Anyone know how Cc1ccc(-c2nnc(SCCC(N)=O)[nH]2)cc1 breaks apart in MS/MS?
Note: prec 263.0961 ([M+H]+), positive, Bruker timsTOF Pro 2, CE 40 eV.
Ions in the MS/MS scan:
91.0545 = 2; 117.0581 = 5; 118.0657 = 26; 133.0768 = 6; 134.0848 = 11; 150.0378 = 2; 192.0596 = 100
